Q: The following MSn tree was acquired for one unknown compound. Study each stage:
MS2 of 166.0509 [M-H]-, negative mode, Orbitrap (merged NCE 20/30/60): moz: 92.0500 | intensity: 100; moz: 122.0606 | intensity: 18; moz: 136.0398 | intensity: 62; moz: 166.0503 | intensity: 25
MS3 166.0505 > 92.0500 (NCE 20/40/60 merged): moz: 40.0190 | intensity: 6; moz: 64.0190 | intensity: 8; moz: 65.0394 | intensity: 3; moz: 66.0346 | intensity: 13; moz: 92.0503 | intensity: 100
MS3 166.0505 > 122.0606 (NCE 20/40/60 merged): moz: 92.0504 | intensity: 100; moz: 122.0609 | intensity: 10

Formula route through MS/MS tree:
C8H8NO3- -(C2H2O3)-> C6H6N-
C8H8NO3- -(CO2)-> C7H8NO-
Q: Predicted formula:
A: C8H9NO3
Q: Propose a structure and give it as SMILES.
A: O=C(O)c1cc2c([nH]1)CCOC2
